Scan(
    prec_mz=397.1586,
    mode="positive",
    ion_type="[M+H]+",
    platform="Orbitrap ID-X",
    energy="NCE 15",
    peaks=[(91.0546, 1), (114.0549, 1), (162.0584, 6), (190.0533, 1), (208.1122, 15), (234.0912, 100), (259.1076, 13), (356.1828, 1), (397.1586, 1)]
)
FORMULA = C22H24N2O3S
SMILES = COC(=O)C(CCSC)NC(=O)c1cc2ccccc2n1Cc1ccccc1
